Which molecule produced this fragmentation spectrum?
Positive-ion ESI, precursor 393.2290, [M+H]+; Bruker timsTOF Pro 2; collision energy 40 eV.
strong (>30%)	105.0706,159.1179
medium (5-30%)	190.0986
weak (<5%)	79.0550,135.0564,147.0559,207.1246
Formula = C23H28N4O2
Smiles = c1(C2(C(=O)N3CCN(c4ncccc4C(N)=O)CC3)CCCC2)cccc(C)c1
